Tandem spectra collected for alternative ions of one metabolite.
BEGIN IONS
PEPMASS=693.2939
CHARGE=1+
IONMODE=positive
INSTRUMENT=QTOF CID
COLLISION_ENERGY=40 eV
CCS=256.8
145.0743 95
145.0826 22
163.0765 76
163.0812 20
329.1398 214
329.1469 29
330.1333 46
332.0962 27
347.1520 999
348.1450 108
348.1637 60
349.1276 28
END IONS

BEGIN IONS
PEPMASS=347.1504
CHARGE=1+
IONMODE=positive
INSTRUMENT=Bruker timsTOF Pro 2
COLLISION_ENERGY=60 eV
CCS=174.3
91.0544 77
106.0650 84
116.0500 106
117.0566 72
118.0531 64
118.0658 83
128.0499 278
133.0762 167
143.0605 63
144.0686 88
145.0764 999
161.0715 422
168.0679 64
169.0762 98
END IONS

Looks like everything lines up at 346.1433 from 693.2939 as [2M+H]+, 346.1431 from 347.1504 as [M+H]+ neutral.
- Deduce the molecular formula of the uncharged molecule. C20H18N4O2
- Assign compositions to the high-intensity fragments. from the [M+H]+ precursor, 161.0715 C9H9N2O+, 145.0764 C9H9N2+, 133.0762 C8H9N2+, 128.0499 C9H6N+, 116.0500 C8H6N+
- Structure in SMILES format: Cc1[nH]c(=O)c(C#N)c(C)c1CCC(=O)Nc1cccc2cccnc12
